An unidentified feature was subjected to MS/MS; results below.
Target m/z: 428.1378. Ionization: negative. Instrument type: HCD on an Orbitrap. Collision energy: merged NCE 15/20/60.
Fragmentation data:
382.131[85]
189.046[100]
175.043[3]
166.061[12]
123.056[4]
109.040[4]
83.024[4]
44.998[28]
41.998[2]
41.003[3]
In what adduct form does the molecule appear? [M+HCOO]-. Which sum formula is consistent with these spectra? C19H18FN5O3. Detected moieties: amide, benzene ring, pyrimidine, aryl fluoride. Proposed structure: Cc1cc(=O)n(CC(=O)NCCn2nc(-c3ccc(F)cc3)ccc2=O)cn1.
